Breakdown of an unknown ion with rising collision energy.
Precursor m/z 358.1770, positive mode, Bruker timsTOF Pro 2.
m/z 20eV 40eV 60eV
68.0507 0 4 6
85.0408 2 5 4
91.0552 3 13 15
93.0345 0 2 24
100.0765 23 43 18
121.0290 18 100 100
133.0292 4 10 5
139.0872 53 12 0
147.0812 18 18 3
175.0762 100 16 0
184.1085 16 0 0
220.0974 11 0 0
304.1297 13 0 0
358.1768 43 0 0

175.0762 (C11H11O2+) dominates at low energy and 121.0290 (C7H5O2+) at high energy.
Precursor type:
[M+H]+
Molecular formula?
C19H23N3O4
Best-matching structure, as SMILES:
O(C)C1CC(c2nnc(C)o2)N(C(=O)c2ccccc2OC2CCC2)C1
